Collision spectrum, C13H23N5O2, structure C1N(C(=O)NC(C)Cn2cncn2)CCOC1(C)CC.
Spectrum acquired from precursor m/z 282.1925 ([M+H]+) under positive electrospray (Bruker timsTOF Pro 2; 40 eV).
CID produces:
DOMINANT (over 30%): 145.098; 213.160. INTERMEDIATE (5 to 30%): 70.030; 87.082; 88.040; 110.072; 127.087; 128.107; 130.123; 153.077; 153.102. MINOR (up to 5%): 69.071; 84.045; 84.082; 101.071; 112.113; 143.082; 156.102; 169.134.
